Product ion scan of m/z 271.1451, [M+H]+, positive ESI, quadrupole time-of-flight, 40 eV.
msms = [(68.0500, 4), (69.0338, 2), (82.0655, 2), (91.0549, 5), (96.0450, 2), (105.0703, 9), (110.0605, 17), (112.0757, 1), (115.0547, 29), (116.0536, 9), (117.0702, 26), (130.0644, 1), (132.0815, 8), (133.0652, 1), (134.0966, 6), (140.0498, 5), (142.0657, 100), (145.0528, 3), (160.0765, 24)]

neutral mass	270.1368
candidate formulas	C16H18N2O2 (+3.7 ppm), C10H20F2N2O4 (-4.8 ppm), C9H15FN8O (+9.4 ppm); 20 CHNOPSFCl formulas within 10 ppm
formula	C16H18N2O2
precursor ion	C16H19N2O2+
fragments	142.0657 C10H8N+; 117.0702 C9H9+; 115.0547 C9H7+
smiles	Cc1noc(C)c1CC(=O)N1CCc2ccccc2C1
